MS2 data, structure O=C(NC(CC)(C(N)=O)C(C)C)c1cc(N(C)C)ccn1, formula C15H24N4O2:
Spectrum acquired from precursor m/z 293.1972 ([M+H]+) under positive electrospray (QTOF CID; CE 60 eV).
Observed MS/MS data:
strong (>30%): 106.0529 121.0763
medium (5-30%): 79.0420 80.0494 81.0574 92.0497 93.0573 94.0654 95.0605 105.0460 148.0871
weak (<5%): 77.0389 78.0340 93.0449 104.0499 119.0610
Ion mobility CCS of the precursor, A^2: 171.8
